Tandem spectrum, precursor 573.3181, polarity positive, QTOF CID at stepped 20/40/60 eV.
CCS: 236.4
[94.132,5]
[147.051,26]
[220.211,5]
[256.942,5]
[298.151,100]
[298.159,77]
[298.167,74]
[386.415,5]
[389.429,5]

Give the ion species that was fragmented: [2M+Na]+. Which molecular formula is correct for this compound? C15H21N3O2.
